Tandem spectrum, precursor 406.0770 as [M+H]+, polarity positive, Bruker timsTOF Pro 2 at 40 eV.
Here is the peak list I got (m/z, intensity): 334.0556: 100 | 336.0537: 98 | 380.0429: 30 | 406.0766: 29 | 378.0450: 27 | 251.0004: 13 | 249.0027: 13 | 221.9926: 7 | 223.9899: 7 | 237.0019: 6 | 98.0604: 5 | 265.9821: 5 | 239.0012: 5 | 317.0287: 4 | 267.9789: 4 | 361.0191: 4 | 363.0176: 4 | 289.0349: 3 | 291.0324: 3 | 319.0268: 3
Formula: C18H20BrN3O3
Smiles: CCOC(=O)c1cnc2c(C)cc(Br)cc2c1N1CCC(C(N)=O)C1
